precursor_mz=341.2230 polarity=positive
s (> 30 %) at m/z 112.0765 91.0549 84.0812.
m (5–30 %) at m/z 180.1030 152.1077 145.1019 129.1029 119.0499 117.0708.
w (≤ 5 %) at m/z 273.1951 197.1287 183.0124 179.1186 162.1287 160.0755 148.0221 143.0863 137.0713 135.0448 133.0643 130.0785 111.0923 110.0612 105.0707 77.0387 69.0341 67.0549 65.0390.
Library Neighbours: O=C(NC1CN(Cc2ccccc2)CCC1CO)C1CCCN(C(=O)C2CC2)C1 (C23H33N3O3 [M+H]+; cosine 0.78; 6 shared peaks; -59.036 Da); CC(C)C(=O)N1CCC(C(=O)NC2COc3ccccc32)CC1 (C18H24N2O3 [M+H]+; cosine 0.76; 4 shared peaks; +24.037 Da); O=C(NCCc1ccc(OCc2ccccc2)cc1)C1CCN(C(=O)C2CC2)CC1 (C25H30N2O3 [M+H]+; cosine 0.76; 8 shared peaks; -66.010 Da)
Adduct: [M+H]+
Formula: C21H28N2O2
Smiles: O=C(NC(Cc1ccccc1)C1CC1)C1CCCN(C(=O)C2CC2)C1
Instrument: Bruker timsTOF Pro 2
Collision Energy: 40 eV
Ccs: 179.7
